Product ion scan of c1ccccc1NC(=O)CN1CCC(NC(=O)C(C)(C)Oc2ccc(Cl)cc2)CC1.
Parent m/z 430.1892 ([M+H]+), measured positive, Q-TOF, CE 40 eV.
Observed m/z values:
70.066; 0.24 = C4H8N+
82.066; 0.18 = C5H8N+
95.074; 0.22 = C6H9N+
96.082; 0.55 = C6H10N+
106.066; 0.21 = C7H8N+
113.108; 0.37 = C6H13N2+
138.092; 0.65 = C8H12NO+
140.106; 0.29
154.123; 0.23 = C9H16NO+
169.042; 0.58 = C9H10ClO+
181.134; 0.72 = C10H17N2O+
182.142; 0.46 = C10H18N2O+
183.150; 1.00 = C10H19N2O+
217.134; 0.49 = C13H17N2O+
266.095; 0.18
274.191; 0.25 = C16H24N3O+
302.186; 0.19 = C17H24N3O2+
303.194; 0.32
309.136; 0.38 = C16H22ClN2O2+
